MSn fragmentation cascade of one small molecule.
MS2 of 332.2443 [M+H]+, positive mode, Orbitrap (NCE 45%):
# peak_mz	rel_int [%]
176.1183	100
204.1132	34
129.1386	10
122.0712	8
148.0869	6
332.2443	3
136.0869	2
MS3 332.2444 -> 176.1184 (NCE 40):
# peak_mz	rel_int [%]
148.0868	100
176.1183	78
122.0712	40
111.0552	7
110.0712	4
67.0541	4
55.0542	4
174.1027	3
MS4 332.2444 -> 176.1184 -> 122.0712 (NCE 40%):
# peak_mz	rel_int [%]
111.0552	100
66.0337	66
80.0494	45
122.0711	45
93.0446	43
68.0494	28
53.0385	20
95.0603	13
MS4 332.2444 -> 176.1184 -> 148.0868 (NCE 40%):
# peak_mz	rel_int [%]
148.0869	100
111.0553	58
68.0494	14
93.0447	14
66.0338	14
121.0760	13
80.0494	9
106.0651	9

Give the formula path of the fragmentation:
C18H30N5O+ -(C8H16N2O)-> C10H14N3+ -(C4H6)-> C6H8N3+
C18H30N5O+ -(C8H16N2O)-> C10H14N3+ -(C2H4)-> C8H10N3+
Q: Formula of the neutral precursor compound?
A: C18H29N5O
Q: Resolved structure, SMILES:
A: CCCN1CCN(C(=O)C2CCCN(c3nccc(C)n3)C2)CC1
Q: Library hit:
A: 4-METHYL-2-[3-(4-PROPYLPIPERAZINE-1-CARBONYL)PIPERIDIN-1-YL]PYRIMIDINE
